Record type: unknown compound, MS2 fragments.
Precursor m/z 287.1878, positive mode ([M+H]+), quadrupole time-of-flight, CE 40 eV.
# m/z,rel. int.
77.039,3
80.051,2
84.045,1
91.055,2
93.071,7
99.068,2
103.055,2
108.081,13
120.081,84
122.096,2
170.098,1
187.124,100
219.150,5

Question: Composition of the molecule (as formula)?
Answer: C16H22N4O
Question: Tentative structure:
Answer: COC1CC(c2ncc[nH]2)N(Cc2cc(C)cc(C)n2)C1
